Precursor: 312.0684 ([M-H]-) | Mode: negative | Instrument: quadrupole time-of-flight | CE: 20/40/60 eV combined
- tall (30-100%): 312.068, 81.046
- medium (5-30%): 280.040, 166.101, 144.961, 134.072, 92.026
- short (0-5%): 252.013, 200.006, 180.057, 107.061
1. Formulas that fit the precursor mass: C14H17Cl2N3O (+2.6 ppm), C10H9F2N7O3 (+7.0 ppm), C8H11F4N7S (+7.7 ppm), C17H13ClFN3 (-8.1 ppm), C14H16FNO4S (-8.7 ppm); 59 CHNOPSFCl formulas within 10 ppm
2. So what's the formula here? C14H17Cl2N3O
3. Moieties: methoxy, secondary amine, benzene ring, pyrazole, aryl chloride
4. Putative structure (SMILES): COCCC(NCc1cc[nH]n1)c1ccc(Cl)c(Cl)c1
